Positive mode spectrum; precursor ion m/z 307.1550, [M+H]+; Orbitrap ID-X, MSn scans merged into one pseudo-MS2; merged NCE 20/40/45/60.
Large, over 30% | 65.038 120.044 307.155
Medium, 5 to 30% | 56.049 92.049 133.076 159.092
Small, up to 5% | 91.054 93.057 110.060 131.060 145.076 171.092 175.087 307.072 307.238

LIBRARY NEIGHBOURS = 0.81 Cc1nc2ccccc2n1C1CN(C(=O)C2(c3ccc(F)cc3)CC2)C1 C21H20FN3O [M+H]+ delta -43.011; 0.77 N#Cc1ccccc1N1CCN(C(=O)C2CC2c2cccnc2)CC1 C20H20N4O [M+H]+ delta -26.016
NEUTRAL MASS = 306.1481
CANDIDATE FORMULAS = C10H22N6O3S (+1.0 ppm), C18H18N4O (-1.1 ppm), C12H23ClF4N2 (-2.8 ppm), C17H22O5 (+3.3 ppm), C11H15FN10 (+3.9 ppm); 14 CHNOPSFCl formulas within 5 ppm
FORMULA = C18H18N4O
RDBE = 12
SMILES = C1C(n2c(C)nc3ccccc32)CN1C(=O)Cc1cccnc1
